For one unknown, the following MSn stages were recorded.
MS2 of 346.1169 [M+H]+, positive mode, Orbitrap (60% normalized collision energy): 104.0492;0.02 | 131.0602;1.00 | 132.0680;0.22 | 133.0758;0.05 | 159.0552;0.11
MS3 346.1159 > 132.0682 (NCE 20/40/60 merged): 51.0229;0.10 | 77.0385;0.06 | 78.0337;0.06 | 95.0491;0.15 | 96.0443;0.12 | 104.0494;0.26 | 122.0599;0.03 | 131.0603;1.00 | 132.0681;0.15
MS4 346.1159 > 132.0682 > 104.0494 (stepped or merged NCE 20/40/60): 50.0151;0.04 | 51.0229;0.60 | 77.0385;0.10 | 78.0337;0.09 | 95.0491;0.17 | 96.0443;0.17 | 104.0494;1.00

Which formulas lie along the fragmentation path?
C18H15F3N3O+ -(C10H7F3NO)-> C8H8N2+ -(CH2N)-> C7H6N+
- Formula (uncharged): C18H14F3N3O
- SMILES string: O=C(Cc1c[nH]c2ncccc12)N1CCc2c1cccc2C(F)(F)F
